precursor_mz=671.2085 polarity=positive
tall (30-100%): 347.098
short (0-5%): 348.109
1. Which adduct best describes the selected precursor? [2M+Na]+
2. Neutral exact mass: 324.1086
3. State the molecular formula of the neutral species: C16H15F3N2O2
4. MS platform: Bruker timsTOF Pro 2
5. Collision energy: 40 eV
6. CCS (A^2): 255.0
